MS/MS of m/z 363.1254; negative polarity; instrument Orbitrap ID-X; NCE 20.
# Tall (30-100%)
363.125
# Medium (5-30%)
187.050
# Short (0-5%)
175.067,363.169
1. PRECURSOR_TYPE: [M-H]-
2. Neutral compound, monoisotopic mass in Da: 364.1336
3. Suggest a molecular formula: C20H17FN4O2
4. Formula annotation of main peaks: 187.050 C10H7N2O2-
5. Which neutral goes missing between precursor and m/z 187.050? C10H9FN2
6. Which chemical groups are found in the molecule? amide; lactam; benzene ring; pyrazole; aryl fluoride
7. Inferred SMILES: c1cc(-c2cc(C(=O)Nc3ccc4c(c3)C(=O)NCC4)n(C)n2)ccc1F
